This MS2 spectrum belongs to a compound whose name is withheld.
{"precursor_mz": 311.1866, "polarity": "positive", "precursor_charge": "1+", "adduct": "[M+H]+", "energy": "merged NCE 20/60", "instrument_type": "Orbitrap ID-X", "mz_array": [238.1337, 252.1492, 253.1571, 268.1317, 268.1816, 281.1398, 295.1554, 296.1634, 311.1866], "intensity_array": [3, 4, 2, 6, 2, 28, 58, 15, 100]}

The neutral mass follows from [M+H]+ as 311.1866 - 1.0073 = 310.1793 Da.
Q: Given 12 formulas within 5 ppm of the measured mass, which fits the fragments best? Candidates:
C18H22N4O -0.1 ppm, 98%
C14H27FO6 +0.5 ppm, 90%
C10H24ClFN8 -1.0 ppm, 90%
C8H20F2N10O +1.2 ppm, 98%
C18H30S2 +1.4 ppm, 90%
Equal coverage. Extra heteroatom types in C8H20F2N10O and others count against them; C18H22N4O stands (-0.1 ppm, RDBE 10).
How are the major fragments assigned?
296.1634 C17H20N4O+, loss of a methyl radical (CH3)
295.1554 C17H19N4O+, loss of CH4
281.1398 C16H17N4O+, loss of C2H6
268.1317 C15H16N4O+, loss of C3H7
252.1492 C16H18N3+, loss of C2H5NO
Rough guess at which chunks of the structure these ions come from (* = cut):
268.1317 *c1nc(Nc2ccc(C(N)=O)cc2)cc(C(C)(C)C)n1
Everything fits 4-[(6-tert-butyl-2-cyclopropylpyrimidin-4-yl)amino]benzamide, C18H22N4O, SMILES CC(C)(C)c1cc(Nc2ccc(C(N)=O)cc2)nc(C2CC2)n1.
